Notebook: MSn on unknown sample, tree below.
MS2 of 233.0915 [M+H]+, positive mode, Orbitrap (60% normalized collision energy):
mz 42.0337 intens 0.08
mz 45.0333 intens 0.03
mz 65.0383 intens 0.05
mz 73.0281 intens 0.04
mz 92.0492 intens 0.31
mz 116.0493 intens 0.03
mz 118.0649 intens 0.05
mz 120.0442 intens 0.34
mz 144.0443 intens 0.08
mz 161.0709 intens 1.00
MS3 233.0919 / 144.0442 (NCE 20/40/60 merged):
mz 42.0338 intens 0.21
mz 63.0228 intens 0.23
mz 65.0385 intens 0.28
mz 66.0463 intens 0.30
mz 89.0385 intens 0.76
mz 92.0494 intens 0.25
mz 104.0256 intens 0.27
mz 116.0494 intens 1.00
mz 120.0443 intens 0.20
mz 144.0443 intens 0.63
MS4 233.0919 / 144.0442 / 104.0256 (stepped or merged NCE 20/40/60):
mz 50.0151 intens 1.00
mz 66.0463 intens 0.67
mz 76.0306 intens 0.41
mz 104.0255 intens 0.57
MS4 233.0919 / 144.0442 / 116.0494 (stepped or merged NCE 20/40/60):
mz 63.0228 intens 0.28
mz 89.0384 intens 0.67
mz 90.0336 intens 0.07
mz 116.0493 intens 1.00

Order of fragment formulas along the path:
C12H13N2O3+, minus C3H7NO2 gives C9H6NO+, minus C2H2N gives C7H4O+
C12H13N2O3+, minus C3H7NO2 gives C9H6NO+, minus CO gives C8H6N+
Q: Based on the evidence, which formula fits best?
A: C12H12N2O3
Q: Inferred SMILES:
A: n1c(C)n(CCC(=O)O)c(=O)c2ccccc12
Q: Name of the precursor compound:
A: 3-(2-METHYL-4-OXO-4H-QUINAZOLIN-3-YL)-PROPIONIC ACID
